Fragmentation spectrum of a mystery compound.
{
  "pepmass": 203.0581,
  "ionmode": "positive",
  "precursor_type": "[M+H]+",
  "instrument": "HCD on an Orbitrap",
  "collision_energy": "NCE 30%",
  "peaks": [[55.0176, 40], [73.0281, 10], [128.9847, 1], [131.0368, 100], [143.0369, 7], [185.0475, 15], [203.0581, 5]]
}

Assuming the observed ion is [M+H]+, M is 203.0581 - 1.0073 = 202.0508 Da.
Formula: C8H11ClN2O2, -0.4 ppm, RDBE 4 (one of 4 candidates at 5 ppm).
Formulas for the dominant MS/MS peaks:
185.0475 C8H10ClN2O+, loss of water (H2O)
143.0369 C6H8ClN2+, loss of acetic acid (C2H4O2)
131.0368 C5H8ClN2+, loss of C3H4O2
73.0281 C3H5O2+, loss of C5H7ClN2
55.0176 C3H3O+, loss of C5H9ClN2O
Hence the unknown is Cc1nn(CCC(=O)O)c(C)c1Cl, corresponding to C8H11ClN2O2.
